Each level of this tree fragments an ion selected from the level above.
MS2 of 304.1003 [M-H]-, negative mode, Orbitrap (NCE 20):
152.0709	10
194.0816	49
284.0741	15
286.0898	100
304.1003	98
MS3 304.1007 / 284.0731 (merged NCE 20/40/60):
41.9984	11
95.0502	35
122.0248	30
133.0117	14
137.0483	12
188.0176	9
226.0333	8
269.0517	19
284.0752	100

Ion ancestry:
C16H18NO3S-, minus H4O gives C16H14NO2S-
Question: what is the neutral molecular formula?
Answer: C16H19NO3S
Question: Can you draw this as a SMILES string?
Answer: Cc1cc(C(=O)NCC2(O)CCCc3sccc32)c(C)o1
